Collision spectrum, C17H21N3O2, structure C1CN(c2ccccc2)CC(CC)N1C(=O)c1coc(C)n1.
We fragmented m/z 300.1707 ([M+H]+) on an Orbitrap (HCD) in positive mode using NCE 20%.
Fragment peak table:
300.1711	820	C17H22N3O2+
280.1455	32
257.1285	65	C15H17N2O2+
229.0973	199	C13H13N2O2+
207.1129	46	C11H15N2O2+
189.1386	23	C12H17N2+
188.0815	21	C10H10N3O+
181.0974	80	C9H13N2O2+
173.0707	44	C10H9N2O+
153.0658	999	C7H9N2O2+
148.1119	41	C10H14N+
131.0852	61	C10H11+
